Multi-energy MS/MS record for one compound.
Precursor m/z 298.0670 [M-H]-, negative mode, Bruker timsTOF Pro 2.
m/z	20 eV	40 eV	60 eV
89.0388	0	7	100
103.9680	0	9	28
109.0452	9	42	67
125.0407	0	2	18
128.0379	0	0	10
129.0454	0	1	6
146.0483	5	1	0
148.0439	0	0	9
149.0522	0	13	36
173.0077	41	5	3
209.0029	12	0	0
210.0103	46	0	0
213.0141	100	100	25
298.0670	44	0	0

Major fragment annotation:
173.0077 C7H6FO2S-, 109.0452 C7H6F-, 89.0388 C7H5-
What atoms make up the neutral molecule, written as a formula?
C12H14FN3O3S
SMILES:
Cc1cccc(F)c1S(=O)(=O)Nc1nnc(C(C)C)o1
What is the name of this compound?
2-fluoro-6-methyl-N-[5-(propan-2-yl)-1,3,4-oxadiazol-2-yl]benzene-1-sulfonamide
